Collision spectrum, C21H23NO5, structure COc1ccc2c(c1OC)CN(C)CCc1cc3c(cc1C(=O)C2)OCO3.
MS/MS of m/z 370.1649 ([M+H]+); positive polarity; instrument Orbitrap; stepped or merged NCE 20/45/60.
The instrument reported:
strong (>30%): 188.071 370.165
medium (5-30%): 149.060 151.075 165.091 181.086 189.079 206.082 275.071 290.095
weak (<5%): 159.068 166.063
